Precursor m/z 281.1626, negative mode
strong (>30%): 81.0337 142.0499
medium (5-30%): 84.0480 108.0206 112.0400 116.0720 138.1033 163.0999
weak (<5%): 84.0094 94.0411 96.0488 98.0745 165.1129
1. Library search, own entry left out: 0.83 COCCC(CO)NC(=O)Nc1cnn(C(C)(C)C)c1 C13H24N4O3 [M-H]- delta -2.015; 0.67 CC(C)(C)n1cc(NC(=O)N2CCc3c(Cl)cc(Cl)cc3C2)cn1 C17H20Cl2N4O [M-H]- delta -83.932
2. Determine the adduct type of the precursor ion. [M-H]-
3. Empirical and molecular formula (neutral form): C13H22N4O3
4. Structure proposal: CC(C)(C)n1cc(NC(=O)NC2(CO)CCOC2)cn1
5. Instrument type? Bruker timsTOF Pro 2
6. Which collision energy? 40 eV
7. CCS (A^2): 175.8
